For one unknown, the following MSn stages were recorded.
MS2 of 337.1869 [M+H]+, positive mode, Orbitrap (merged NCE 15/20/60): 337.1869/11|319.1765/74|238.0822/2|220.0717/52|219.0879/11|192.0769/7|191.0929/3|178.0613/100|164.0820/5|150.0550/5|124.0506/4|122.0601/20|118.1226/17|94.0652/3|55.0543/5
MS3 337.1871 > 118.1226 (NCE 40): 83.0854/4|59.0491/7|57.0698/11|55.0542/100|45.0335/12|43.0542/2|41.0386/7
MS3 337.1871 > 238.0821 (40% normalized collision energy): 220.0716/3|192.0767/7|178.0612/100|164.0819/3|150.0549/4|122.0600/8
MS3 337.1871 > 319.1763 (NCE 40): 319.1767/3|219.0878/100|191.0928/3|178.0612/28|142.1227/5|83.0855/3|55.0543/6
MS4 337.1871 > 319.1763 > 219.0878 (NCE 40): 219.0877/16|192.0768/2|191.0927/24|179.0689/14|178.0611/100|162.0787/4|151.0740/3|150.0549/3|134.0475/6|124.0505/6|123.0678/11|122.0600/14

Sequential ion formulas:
C16H25N4O4+ -(C10H9N3O3)-> C6H16NO+
C16H25N4O4+ -(H2O)-> C16H23N4O3+ -(C6H12O)-> C10H11N4O2+
1. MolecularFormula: C16H24N4O4
2. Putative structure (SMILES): CCC(C)C(CO)NC(=O)CCc1c(C)[nH]c2cc(=O)[nH]n2c1=O
